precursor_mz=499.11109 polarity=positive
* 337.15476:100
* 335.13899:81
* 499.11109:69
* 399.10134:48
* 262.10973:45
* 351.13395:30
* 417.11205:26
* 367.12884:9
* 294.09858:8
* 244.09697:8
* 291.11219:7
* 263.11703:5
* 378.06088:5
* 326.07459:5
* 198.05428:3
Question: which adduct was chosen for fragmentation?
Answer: [M+H]+
Question: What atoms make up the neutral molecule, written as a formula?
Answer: C23H22N4O5S2
Question: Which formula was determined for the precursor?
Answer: C23H23N4O5S2+
Question: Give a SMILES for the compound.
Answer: CCOC(=O)C1(C)C=C(Nc2ccc(S(=O)(=O)Nc3nccs3)cc2)C(=O)N1c1ccccc1
Question: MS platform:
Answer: Orbitrap ID-X
Question: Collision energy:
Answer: NCE 20
